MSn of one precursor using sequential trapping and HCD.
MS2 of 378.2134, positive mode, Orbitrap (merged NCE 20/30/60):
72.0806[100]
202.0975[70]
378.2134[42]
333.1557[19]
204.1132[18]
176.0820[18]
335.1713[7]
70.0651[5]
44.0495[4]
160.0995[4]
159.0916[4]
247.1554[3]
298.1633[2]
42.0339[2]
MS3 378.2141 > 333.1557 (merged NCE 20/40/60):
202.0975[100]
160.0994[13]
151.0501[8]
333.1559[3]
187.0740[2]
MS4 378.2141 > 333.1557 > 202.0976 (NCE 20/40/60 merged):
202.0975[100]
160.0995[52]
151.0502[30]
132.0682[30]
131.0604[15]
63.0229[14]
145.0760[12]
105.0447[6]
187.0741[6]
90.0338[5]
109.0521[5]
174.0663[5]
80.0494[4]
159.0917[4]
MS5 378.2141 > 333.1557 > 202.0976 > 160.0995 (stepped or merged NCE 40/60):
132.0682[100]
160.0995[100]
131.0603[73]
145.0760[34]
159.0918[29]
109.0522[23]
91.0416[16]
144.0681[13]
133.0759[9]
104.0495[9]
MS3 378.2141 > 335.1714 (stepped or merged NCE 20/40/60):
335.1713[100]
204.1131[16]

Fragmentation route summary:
C18H28N5O4+ -(C2H7N)-> C16H21N4O4+ -(C5H9NO3)-> C11H12N3O+ -(CNO)-> C10H12N2+
C18H28N5O4+ -(C2H5N)-> C16H23N4O4+
In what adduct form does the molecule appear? [M+H]+. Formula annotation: C18H27N5O4. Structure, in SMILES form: C1(C(=O)OC)CN(C(=O)NCc2ccnc(N3CCN(C)CC3)c2)CCO1.
